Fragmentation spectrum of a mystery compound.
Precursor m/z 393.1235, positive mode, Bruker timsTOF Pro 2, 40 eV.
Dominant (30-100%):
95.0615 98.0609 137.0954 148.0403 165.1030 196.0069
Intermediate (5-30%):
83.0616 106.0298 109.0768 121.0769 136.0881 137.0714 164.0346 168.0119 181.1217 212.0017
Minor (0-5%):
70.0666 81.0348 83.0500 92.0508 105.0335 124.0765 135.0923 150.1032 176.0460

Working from [M+H]+: M = 393.1235 - 1.0073 = 392.1162 Da.
Taking C17H20N4O5S from the 163 candidates at 10 ppm (+2.0 ppm error, RDBE 10).
Peak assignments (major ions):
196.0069 C8H6NO3S+, loss of C9H15N3O2
165.1030 C9H13N2O+, loss of C8H8N2O4S
148.0403 C8H6NO2+, loss of C9H15N3O3S
98.0609 C5H8NO+, loss of C12H13N3O4S
95.0615 C5H7N2+, loss of C12H14N2O5S
Annotated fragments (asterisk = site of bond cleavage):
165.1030 *C1CCCOC1c1cnn(C)c1
148.0403 *c1ccc2c(c1)NC(=O)CO2
98.0609 *NC1CCCOC1*
95.0615 *C(*)c1cnn(C)c1
We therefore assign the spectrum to Cn1cc(C2OCCCC2NS(=O)(=O)c2ccc3c(c2)NC(=O)CO3)cn1, a compound of formula C17H20N4O5S.
